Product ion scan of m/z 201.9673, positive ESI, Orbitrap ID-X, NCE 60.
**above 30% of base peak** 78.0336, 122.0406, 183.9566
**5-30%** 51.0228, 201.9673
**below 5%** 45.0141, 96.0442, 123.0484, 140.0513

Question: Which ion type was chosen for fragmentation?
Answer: [M+H]+
Question: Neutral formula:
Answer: C5H5BBrNO2
Question: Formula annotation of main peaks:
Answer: 183.9566 C5H4BBrNO+, 122.0406 C5H5BNO2+, 78.0336 C5H4N+, 45.0141 BH2O2+
Question: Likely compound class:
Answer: Pyridines and derivatives / Halopyridines
Question: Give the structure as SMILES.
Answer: OB(O)c1ccc(Br)nc1
